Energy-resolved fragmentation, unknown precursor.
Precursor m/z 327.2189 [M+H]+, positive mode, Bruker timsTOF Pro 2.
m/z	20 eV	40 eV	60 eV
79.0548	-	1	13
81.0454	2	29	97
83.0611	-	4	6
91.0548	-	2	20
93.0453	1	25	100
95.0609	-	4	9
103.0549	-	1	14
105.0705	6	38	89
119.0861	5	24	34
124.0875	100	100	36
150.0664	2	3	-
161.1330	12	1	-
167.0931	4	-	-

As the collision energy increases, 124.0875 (C6H10N3+) gives way to 93.0453 (C5H5N2+) as the dominant ion.
Elemental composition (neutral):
C19H26N4O
Molecular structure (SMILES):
Cc1cccc(C(NC(=O)N(C)Cc2cnccn2)C(C)(C)C)c1
Title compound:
1-[2,2-dimethyl-1-(3-methylphenyl)propyl]-3-methyl-3-[(pyrazin-2-yl)methyl]urea
